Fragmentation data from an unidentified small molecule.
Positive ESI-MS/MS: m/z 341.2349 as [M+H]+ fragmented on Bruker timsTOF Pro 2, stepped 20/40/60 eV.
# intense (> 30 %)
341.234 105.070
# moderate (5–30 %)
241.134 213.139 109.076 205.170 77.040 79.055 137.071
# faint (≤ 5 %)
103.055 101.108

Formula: C20H28N4O
Smiles: C1CN(Cc2ccccc2C)CCCN1C(=O)Cn1nc(C)cc1C
